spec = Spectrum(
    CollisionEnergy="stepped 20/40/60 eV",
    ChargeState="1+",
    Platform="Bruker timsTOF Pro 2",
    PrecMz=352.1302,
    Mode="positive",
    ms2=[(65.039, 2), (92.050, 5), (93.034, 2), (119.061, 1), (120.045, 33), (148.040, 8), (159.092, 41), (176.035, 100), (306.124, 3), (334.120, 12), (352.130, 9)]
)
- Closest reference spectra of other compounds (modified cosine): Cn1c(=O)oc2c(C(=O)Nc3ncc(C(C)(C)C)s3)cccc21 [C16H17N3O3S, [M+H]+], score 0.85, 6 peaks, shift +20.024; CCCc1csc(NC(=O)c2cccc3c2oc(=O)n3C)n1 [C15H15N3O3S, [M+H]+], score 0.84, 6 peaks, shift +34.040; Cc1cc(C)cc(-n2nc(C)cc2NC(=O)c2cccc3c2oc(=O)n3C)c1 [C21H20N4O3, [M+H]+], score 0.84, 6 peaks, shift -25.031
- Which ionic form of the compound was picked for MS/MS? [M+H]+
- So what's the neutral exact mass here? 351.1219
- Based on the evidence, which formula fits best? C19H17N3O4
- Major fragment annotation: 334.120 C19H16N3O3+; 176.035 C9H6NO3+; 159.092 C10H11N2+; 148.040 C8H6NO2+; 120.045 C7H6NO+
- Neutral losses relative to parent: H2O (water) to 334.120
- Enter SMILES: Cn1c(=O)oc2c(C(=O)Nc3ccccc3N3CCCC3=O)cccc21
